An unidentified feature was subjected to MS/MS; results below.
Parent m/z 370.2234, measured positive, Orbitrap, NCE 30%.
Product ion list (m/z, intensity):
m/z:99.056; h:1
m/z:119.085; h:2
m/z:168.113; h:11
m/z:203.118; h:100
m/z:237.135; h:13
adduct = [M+H]+
neutral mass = 369.2165
precursor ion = C20H28N5O2+
fragments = 237.135 C11H17N4O2+, 203.118 C12H15N2O+, 168.113 C8H14N3O+
formula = C20H27N5O2
rdbe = 10
groups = tertiary amine, urea, benzene ring, piperidine
smiles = Cc1noc(C2CCCN(C(=O)NCCN3CCc4ccccc4C3)C2)n1
